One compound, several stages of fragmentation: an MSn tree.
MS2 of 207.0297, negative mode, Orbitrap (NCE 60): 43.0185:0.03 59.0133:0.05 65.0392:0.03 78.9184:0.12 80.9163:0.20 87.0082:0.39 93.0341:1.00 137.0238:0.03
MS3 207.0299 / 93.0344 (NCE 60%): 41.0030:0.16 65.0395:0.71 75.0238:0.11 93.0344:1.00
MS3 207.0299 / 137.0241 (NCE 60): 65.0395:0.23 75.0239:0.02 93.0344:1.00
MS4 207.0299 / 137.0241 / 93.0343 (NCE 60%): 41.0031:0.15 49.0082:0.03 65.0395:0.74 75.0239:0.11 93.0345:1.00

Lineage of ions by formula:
C10H7O5-, minus C4H2O4 gives C6H5O-
C10H7O5-, minus C3H2O2 gives C7H5O3-, minus CO2 gives C6H5O-
ADDUCT: [M-H]-
FORMULA: C10H8O5
SMILES: CC(=O)C(=O)Oc1ccccc1C(=O)O
